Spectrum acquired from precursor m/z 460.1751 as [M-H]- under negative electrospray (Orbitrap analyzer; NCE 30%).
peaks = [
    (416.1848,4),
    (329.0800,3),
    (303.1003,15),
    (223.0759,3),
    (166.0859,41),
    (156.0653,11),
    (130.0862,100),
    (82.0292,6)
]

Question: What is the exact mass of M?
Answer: 461.1838
Question: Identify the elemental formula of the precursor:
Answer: C27H26NO6-
Question: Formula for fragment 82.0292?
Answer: C4H4NO-
Question: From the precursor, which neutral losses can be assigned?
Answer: CO2 (carbon dioxide) to 416.1848
Question: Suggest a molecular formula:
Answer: C27H27NO6
Question: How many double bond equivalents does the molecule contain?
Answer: 15
Question: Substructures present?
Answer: carboxylic acid; amide; benzene ring; furan
Question: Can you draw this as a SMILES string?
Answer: c1(C)c(CC(=O)NC(CC(C)C)C(=O)O)c(=O)oc2cc3oc(C)c(-c4ccccc4)c3cc12
Question: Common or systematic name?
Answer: EiM07-29288
